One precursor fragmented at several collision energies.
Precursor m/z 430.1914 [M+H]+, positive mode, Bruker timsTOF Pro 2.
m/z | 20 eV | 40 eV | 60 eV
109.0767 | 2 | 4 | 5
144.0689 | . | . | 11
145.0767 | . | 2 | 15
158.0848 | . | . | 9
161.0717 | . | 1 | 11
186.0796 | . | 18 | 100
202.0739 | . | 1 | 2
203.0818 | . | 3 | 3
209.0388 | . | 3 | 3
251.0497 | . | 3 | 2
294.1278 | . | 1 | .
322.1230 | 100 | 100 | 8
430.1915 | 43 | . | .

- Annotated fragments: 322.1230 C15H20N3O3S+; 161.0717 C9H9N2O+; 145.0767 C9H9N2+; 144.0689 C9H8N2+
- Which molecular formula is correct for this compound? C21H27N5O3S
- Assigned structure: CCN(CC)S(=O)(=O)c1ccc2c(c1)nc(CCC(=O)Nc1cc(C)ccn1)n2C
